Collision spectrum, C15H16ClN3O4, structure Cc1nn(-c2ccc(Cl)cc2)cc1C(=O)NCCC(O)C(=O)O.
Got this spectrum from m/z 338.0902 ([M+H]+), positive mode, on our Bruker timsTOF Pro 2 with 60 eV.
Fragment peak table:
110.9998 50
122.9998 49
128.0621 21
138.0112 34
150.0110 100
176.0137 20
178.0060 22
219.0328 69
CCS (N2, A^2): 183.8
